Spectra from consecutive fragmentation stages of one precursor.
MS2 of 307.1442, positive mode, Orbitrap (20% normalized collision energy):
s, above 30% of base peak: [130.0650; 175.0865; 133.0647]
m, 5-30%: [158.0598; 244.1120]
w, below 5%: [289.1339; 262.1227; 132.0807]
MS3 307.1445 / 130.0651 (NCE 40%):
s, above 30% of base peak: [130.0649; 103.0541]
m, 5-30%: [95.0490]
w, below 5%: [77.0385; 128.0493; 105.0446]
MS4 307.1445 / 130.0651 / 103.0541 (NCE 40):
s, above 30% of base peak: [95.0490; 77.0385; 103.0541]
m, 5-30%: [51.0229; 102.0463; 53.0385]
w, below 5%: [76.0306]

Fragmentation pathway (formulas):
C19H19N2O2+, minus C10H11NO2 gives C9H8N+, minus CHN gives C8H7+
{"adduct": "[M+H]+", "formula": "C19H18N2O2", "smiles": "O=C(Cc1c[nH]c2ccccc12)NC1c2ccccc2CC1O", "name": "N-[(1R,2S)-2-hydroxy-2,3-dihydro-1H-inden-1-yl]-2-(1H-indol-3-yl)acetamide"}
